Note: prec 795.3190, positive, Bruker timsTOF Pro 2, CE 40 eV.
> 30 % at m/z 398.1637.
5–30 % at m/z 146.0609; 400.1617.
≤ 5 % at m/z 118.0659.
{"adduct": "[2M+H]+", "formula": "C22H24ClN3O2", "fragments": "398.1637 C22H25ClN3O2+; 146.0609 C9H8NO+", "smiles": "C(=O)(Nc1ccc(C(=O)N2CCCCC2C)c(Cl)c1)C1(c2ccccn2)CC1"}
